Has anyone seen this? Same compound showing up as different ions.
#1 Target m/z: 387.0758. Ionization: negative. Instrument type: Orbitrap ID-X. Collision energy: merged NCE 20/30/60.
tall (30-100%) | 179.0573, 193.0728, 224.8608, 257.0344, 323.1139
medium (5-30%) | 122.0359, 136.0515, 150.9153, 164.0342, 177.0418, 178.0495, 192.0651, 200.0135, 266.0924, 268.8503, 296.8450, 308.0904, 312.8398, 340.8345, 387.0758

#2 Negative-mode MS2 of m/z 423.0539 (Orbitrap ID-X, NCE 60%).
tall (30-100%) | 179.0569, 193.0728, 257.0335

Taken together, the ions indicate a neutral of 388.0831 from 387.0758 as [M-H]-, 388.0845 from 423.0539 as [M+Cl]-.
Question: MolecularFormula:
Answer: C17H16N4O5S
Question: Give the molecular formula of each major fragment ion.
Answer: from the [M-H]- precursor, 257.0344 C8H9N4O4S-, 193.0728 C8H9N4O2-, 192.0651 C8H8N4O2-, 179.0573 C7H7N4O2-, 178.0495 C7H6N4O2-
Question: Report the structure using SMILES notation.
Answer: Cn1c(=O)c2c(nc(S(C)(=O)=O)n2C)n(CC#Cc2cccc(O)c2)c1=O
